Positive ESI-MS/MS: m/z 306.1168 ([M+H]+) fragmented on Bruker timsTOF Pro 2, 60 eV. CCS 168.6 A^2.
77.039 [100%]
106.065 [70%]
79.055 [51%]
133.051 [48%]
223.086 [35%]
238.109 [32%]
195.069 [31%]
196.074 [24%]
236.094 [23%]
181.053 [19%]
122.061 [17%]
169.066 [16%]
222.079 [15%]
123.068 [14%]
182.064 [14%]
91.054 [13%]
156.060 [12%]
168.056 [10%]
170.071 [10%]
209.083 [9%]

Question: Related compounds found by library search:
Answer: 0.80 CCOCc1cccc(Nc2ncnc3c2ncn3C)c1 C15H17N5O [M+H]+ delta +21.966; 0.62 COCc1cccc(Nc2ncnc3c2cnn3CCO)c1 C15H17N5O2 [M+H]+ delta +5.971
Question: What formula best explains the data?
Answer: C14H13F2N5O
Question: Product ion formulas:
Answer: 133.051 C6H5N4+; 122.061 C7H8NO+; 106.065 C7H8N+
Question: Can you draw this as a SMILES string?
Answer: c1(Nc2ncnc3c2cnn3C)ccc(C)c(OC(F)F)c1
